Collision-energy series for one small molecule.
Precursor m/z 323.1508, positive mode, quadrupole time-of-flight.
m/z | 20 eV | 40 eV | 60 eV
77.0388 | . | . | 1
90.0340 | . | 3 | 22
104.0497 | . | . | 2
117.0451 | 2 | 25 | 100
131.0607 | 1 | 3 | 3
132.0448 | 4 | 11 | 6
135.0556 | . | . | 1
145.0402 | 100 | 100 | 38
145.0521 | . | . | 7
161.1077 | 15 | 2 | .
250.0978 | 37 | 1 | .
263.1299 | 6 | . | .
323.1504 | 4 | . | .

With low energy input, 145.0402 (C8H5N2O+) is the prominent product ion; with high energy input, 117.0451 (C7H5N2+) is.
1. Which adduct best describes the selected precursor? [M+H]+
2. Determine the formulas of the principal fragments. 250.0978 C15H12N3O+, 161.1077 C10H13N2+, 145.0402 C8H5N2O+, 132.0448 C8H6NO+, 117.0451 C7H5N2+, 90.0340 C6H4N+
3. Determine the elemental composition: C18H18N4O2
4. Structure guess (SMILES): CC(=O)N(C)Cc1ccccc1NC(=O)c1ccc2[nH]cnc2c1
